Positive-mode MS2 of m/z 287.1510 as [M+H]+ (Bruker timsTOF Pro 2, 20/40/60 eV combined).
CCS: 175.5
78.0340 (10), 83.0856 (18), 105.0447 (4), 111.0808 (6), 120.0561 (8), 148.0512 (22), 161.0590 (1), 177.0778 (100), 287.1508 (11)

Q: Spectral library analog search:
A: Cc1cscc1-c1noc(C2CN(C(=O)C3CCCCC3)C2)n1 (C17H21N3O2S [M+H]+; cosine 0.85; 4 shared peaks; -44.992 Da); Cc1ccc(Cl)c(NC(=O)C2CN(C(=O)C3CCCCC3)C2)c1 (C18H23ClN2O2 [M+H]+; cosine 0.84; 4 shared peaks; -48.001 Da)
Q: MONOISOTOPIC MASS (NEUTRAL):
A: 286.1430
Q: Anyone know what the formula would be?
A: C15H18N4O2
Q: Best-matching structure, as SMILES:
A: CC1(C)CC(C(=O)NCc2nc(-c3ccccn3)no2)C1
